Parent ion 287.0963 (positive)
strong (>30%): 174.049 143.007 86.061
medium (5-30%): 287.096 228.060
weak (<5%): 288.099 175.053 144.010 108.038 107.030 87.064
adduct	[M+H]+
candidate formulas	C13H16ClFN2O2 (+2.1 ppm), C11H21ClFO3P (-3.7 ppm), C15H15N2O2P (+6.7 ppm), C9H20FN2O3PS (-9.1 ppm); 38 CHNOPSFCl formulas within 10 ppm
formula	C13H16ClFN2O2
precursor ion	C13H17ClFN2O2+
smiles	CN(Cc1ccc(F)cc1Cl)C(=O)C1COCCN1
instrument	Bruker timsTOF Pro 2
collision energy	stepped 20/40/60 eV
ccs	163.4
